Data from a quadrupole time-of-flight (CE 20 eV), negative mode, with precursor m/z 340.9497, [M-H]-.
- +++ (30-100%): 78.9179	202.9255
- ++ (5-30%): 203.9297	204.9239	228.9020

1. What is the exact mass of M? 341.9571
2. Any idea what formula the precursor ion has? C13H8BrClFN2O-
3. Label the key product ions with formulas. 78.9179 Br-
4. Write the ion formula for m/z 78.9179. Br-
5. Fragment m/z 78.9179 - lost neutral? C13H8ClFN2O
6. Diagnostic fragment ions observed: 78.9179 = bromide
7. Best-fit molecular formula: C13H9BrClFN2O
8. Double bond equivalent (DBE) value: 9
9. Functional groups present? amide, benzene ring, pyridine, aryl fluoride, aryl chloride, aryl bromide
10. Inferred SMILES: O=C(Cc1cc(Cl)ccc1Br)Nc1ccncc1F
11. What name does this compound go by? 2-(2-bromo-5-chlorophenyl)-N-(3-fluoropyridin-4-yl)acetamide
